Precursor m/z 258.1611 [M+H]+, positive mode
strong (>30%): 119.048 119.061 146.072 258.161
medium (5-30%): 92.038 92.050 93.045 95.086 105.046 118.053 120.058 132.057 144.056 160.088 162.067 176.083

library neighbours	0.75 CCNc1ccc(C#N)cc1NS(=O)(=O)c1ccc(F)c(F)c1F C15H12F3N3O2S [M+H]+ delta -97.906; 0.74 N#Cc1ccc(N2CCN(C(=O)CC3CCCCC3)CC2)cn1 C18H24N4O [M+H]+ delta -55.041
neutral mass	257.1528
candidate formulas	C12H20FN3O2 (-0.5 ppm), C7H21ClFN7 (+2.8 ppm), C15H19N3O (+3.9 ppm); 9 CHNOPSFCl formulas within 10 ppm
formula	C15H19N3O
smiles	N#Cc1ccc(N2CCOCC3(CCCC3)C2)cn1
instrument	Bruker timsTOF Pro 2
collision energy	40 eV
ccs	164.4
